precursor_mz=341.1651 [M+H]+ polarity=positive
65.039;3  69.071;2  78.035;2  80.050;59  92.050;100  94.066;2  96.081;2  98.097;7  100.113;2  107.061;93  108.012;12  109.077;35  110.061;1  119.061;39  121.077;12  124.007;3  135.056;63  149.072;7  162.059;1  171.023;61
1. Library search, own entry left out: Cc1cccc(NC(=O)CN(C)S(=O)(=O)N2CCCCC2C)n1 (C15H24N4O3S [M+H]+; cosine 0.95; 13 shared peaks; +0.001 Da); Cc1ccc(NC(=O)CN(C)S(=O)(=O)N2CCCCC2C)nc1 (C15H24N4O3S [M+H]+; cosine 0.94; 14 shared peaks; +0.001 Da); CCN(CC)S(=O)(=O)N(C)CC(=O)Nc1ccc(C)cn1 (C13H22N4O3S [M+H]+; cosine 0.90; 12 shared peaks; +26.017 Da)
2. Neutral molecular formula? C15H24N4O3S
3. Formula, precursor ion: C15H25N4O3S+
4. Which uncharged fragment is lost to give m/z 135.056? C8H18N2O2S
5. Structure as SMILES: Cc1cccc(NC(=O)CN(C)S(=O)(=O)N2CCCC(C)C2)n1
6. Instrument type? Bruker timsTOF Pro 2
7. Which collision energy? 60 eV
8. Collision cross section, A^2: 180.6
